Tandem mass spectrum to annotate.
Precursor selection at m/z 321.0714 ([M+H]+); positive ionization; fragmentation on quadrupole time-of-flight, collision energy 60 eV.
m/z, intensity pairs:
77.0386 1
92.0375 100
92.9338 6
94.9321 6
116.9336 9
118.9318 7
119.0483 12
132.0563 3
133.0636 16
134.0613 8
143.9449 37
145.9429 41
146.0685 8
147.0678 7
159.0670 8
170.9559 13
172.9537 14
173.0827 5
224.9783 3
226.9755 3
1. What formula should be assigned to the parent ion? C14H18BrN4+
2. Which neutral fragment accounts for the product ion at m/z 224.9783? C7H12
3. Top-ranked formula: C14H17BrN4
4. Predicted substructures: aniline nitrogen, pyridine, piperidine, aryl bromide
5. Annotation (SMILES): c1(Br)ccc2nnc(N3CCC(C4CC4)CC3)n2c1
6. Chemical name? 1-{6-bromo-[1,2,4]triazolo[4,3-a]pyridin-3-yl}-4-cyclopropylpiperidine
